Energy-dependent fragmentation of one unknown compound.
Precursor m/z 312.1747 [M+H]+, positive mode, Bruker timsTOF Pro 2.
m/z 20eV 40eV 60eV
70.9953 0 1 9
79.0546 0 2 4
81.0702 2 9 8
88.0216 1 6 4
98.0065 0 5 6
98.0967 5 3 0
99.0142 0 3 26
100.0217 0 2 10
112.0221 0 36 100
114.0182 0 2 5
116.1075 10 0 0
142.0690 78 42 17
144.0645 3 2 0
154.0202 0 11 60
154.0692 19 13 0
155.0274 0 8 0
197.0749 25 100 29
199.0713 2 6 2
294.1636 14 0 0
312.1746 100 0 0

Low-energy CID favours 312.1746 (C15H26N3O2S+), whereas high-energy CID favours 112.0221 (C5H6NS+).
Q: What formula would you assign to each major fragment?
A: 294.1636 C15H24N3OS+, 197.0749 C9H13N2OS+, 154.0692 C8H12NS+, 154.0202 C6H6N2OS+, 142.0690 C7H12NS+, 112.0221 C5H6NS+, 99.0142 C4H5NS+
Q: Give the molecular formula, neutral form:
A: C15H25N3O2S
Q: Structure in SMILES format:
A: CC(C)Cc1ncc(CNC(=O)NCC2CCC(O)C2)s1
